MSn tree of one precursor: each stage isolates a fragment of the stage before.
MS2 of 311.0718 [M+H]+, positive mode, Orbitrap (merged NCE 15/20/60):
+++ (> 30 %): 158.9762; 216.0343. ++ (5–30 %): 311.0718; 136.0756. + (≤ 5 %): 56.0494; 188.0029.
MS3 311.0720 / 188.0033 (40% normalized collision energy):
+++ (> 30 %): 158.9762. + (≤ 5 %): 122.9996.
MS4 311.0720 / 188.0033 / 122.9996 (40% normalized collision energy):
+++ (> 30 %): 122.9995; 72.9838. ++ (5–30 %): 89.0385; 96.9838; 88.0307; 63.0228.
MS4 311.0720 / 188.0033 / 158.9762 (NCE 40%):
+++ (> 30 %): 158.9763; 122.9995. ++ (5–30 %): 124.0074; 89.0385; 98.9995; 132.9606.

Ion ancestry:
C15H17Cl2N2O+, minus C7H9NO gives C8H8Cl2N+, minus CH4ClN gives C7H4Cl+
C15H17Cl2N2O+, minus C7H9NO gives C8H8Cl2N+, minus CH3N gives C7H5Cl2+
Q: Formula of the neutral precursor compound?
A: C15H16Cl2N2O
Q: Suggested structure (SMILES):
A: Clc1cccc(CNCCCOc2ccccn2)c1Cl
